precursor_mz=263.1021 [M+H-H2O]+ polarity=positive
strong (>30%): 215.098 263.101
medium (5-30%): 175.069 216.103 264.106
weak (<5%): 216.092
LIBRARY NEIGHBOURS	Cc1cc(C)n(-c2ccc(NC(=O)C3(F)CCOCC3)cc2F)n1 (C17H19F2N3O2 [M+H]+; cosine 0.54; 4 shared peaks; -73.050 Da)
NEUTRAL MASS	280.1046
FORMULA	C14H17FN2OS
FRAGMENTS	215.098 C13H12FN2+
RDBE	7
GROUPS	alcohol; thioether; benzene ring; pyridine; aryl fluoride
NAME	1-[(7-fluoroquinolin-2-yl)amino]-2-methyl-3-(methylsulfanyl)propan-2-ol
SMILES	CSCC(C)(O)CNc1ccc2ccc(F)cc2n1
INSTRUMENT	Bruker timsTOF Pro 2
COLLISION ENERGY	20 eV
CCS	153.2
